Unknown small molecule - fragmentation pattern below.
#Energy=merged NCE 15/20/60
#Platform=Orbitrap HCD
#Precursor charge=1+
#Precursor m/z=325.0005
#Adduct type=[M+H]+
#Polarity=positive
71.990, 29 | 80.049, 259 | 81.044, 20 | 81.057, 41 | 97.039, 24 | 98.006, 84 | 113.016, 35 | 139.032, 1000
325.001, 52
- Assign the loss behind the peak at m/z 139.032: C7H7BrO
- Molecular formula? C13H13BrN2OS
- Notes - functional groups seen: thioether, benzene ring, pyrimidine, aryl bromide
- Please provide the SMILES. Cc1ccc(OCCSc2ncccn2)c(Br)c1
